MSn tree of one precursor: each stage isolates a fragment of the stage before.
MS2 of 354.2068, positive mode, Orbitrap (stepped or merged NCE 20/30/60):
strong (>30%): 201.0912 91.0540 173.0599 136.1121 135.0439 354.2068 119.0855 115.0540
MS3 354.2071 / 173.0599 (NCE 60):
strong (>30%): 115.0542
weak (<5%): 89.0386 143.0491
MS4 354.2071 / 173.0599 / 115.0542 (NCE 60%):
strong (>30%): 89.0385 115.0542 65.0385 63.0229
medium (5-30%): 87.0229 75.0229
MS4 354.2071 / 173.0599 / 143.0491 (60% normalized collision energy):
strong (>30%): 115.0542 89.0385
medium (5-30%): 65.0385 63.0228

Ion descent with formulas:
C22H28NO3+, minus C11H19NO gives C11H9O2+, minus C2H2O2 gives C9H7+
C22H28NO3+, minus C11H19NO gives C11H9O2+, minus CH2O gives C10H7O+
What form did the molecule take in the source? [M+H]+. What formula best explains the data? C22H27NO3. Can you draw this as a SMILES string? CC(CNCC1(c2ccc3c(c2)OCO3)CCOCC1)c1ccccc1.
